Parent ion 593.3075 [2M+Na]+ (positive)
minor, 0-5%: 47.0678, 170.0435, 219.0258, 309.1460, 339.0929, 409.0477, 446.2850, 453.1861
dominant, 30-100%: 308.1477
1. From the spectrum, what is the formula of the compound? C15H19N5O
2. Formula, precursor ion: C30H38N10NaO2+
3. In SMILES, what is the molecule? c1[nH]c(C)nc1C(=O)N1CCN(c2cc(C)ccn2)CC1
4. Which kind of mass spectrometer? Bruker timsTOF Pro 2
5. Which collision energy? 60 eV
6. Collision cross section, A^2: 259.7
